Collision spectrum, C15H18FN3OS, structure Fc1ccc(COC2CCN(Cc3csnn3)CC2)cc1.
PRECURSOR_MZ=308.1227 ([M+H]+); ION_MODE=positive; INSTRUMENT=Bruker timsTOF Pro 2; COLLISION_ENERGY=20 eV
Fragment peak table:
strong (>30%): 308.123 109.045 198.070 182.075
medium (5-30%): 171.072 154.069 280.117 170.064 222.130 114.092
weak (<5%): 210.130 70.996
